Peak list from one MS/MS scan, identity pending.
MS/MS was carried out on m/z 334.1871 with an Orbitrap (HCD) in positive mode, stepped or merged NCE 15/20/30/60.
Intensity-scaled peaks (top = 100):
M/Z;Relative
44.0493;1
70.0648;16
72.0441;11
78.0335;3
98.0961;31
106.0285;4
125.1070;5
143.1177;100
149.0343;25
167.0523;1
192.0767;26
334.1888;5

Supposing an [M+H]+ ion, M works out to 334.1871 - 1.0073 = 333.1798 Da.
Formula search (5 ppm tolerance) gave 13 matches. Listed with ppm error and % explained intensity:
C16H23N5O3 -0.8 ppm, 100%
C11H24ClN9O +1.8 ppm, 98%
C10H24N9O2P +2.3 ppm, 76%
C11H23F4N5O2 +3.1 ppm, 71%
C13H24FN5O4 -4.2 ppm, 75%
The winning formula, C16H23N5O3, shows a -0.8 ppm deviation and RDBE 8.
Interpreting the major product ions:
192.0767 C9H10N3O2+, loss of C7H14N2O
149.0343 C7H5N2O2+, loss of C9H19N3O
143.1177 C7H15N2O+, loss of C9H9N3O2
125.1070 C7H13N2+, loss of C9H11N3O3
98.0961 C6H12N+, loss of C10H12N4O3
72.0441 C3H6NO+, loss of C13H18N4O2
70.0648 C4H8N+, loss of C12H16N4O3
Taken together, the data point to CCN1CCCC(NC(=O)Nc2ccc(C(=O)N(C)C)cn2)C1=O (C16H23N5O3).
